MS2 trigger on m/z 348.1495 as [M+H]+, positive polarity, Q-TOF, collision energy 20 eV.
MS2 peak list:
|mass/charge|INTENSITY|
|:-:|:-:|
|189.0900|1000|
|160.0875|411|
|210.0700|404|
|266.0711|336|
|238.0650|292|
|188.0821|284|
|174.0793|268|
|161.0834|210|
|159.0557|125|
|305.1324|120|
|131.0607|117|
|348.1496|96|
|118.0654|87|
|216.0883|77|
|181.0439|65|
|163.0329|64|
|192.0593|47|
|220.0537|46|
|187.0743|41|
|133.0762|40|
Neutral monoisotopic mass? 347.1416
What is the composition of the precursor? C16H22N5O2S+
Assign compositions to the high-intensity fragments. 266.0711 C10H12N5O2S+, 216.0883 C10H10N5O+, 118.0654 C8H8N+
From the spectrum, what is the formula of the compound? C16H21N5O2S
Structure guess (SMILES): O=C(Cn1cnnn1)Nc1cccc(CS(=O)C2CCCCC2)c1
